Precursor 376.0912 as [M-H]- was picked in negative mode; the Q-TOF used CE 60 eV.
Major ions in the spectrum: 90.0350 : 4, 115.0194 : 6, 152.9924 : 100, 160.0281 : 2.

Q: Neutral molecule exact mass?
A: 377.0987
Q: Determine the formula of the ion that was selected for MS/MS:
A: C18H13F3N3O3-
Q: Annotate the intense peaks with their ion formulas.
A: 115.0194 C8H3O-
Q: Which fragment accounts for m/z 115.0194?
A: C8H3O-
Q: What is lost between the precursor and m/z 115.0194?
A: C10H10F3N3O2
Q: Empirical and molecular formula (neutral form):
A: C18H14F3N3O3
Q: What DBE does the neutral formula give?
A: 12
Q: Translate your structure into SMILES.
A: O=C(Cn1[nH]c(=O)c2ccccc2c1=O)NCc1cccc(C(F)(F)F)c1
